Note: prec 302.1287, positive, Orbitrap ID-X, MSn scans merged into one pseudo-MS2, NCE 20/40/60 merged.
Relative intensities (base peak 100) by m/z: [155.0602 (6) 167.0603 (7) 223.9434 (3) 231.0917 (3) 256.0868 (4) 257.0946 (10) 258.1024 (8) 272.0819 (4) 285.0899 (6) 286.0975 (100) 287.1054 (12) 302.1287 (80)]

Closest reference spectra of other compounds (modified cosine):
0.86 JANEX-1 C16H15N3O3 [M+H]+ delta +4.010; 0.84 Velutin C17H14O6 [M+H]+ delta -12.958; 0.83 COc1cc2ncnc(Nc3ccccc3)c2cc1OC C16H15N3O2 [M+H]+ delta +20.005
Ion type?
[M+H]+
Determine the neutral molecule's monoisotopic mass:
301.1215
What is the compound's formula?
C19H15N3O
Which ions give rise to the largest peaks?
287.1054 C18H13N3O+; 286.0975 C18H12N3O+; 285.0899 C18H11N3O+; 258.1024 C17H12N3+; 167.0603 C11H7N2+
What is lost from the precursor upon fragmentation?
CH3 (a methyl radical) to 287.1054
Which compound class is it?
Diazanaphthalenes
Identify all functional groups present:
lactam; aniline nitrogen; benzene ring
Name:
Dehydroevodiamine
Top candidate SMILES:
CN1C2=C3N=c4ccccc4=C3CCN2C(=O)c2ccccc21
Anyone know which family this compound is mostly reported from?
Rutaceae
